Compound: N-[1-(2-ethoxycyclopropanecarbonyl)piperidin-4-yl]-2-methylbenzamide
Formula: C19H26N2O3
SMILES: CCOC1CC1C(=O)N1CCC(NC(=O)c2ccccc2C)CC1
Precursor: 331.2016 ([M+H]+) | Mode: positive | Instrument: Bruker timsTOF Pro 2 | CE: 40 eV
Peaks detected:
119.0496;100 C8H7O+ | 91.0544;29 C7H7+ | 85.0284;12 C4H5O2+ | 84.0808;5 C5H10N+ | 219.1498;2 C13H19N2O+ | 85.0649;2 C5H9O+
Ion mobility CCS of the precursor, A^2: 182.3
